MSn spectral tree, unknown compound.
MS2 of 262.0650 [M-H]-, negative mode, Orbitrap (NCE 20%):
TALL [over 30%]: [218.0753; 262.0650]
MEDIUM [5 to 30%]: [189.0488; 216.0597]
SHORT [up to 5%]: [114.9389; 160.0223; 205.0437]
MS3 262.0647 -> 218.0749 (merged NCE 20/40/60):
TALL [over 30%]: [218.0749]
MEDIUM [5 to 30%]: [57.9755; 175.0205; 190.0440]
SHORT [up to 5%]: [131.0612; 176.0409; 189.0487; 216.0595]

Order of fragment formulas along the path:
C12H12N3O2S- -(CO2)-> C11H12N3S-
Molecular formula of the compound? C12H13N3O2S. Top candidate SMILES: O=C(O)CNc1ncnc2sc3c(c12)CCCC3.
